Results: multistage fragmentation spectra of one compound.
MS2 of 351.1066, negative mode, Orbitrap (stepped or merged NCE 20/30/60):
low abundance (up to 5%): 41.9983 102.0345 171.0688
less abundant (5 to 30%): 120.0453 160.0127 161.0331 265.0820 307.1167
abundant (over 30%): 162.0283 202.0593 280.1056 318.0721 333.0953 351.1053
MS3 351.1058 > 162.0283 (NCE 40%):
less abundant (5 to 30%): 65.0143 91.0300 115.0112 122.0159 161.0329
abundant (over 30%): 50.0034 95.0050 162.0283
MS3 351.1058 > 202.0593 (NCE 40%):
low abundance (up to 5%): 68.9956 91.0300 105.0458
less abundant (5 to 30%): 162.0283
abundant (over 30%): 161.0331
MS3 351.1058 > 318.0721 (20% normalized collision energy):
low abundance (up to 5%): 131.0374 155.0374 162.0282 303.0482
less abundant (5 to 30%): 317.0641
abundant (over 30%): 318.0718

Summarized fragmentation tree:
C16H14F3N4O2- -(C11H11NO2)-> C5H3F3N3-
C16H14F3N4O2- -(C8H7NO2)-> C8H7F3N3-
C16H14F3N4O2- -(CH5O)-> C15H9F3N4O-
ADDUCT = [M-H]-
FORMULA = C16H15F3N4O2
SMILES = CC1(C)c2cccc(C(=O)NO)c2CN1c1cnc(C(F)(F)F)cn1
